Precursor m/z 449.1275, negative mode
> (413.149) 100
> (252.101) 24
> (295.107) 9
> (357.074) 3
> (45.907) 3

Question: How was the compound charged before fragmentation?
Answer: [M+Cl]-
Question: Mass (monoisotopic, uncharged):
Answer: 414.1580
Question: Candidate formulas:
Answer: C25H22N2O4 (+0.3 ppm), C13H25F2N6O5P (-2.7 ppm), C26H23FN2S (+3.6 ppm), C15H23FN8O3S (-4.1 ppm); 83 CHNOPSFCl formulas within 5 ppm
Question: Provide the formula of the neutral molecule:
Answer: C25H22N2O4
Question: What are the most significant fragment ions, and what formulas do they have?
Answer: 413.149 C25H21N2O4-
Question: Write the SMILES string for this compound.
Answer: COc1cccc(NC(=O)C(Cc2ccccc2)NC(=O)c2cc3ccccc3o2)c1
Question: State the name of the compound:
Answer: EiM08-08779
Question: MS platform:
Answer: Orbitrap ID-X
Question: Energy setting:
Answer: NCE 20%
